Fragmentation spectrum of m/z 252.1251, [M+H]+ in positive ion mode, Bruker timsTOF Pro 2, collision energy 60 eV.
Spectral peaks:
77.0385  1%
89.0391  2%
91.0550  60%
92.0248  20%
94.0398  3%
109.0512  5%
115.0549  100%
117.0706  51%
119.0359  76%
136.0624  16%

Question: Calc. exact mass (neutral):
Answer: 251.1171
Question: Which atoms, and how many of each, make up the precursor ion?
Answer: C14H14N5+
Question: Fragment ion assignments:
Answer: 136.0624 C5H6N5+; 119.0359 C5H3N4+; 117.0706 C9H9+; 115.0549 C9H7+; 91.0550 C7H7+
Question: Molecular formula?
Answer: C14H13N5
Question: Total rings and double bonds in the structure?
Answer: 11
Question: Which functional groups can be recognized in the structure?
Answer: aniline nitrogen; benzene ring; imidazole; pyrimidine
Question: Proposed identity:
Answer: N-(2,3-dihydro-1H-inden-1-yl)-7H-purin-6-amine
Question: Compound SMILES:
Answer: n1cnc(NC2CCc3ccccc32)c2[nH]cnc12
